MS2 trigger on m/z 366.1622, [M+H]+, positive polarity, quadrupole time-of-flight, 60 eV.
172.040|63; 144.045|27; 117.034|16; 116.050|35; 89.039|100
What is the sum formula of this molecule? C21H20FN3O2. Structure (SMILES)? O=C(c1ccc(-c2cnco2)cc1)N1CCC(Nc2ccc(F)cc2)CC1. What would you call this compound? N-(4-fluorophenyl)-1-[4-(1,3-oxazol-5-yl)benzoyl]piperidin-4-amine.
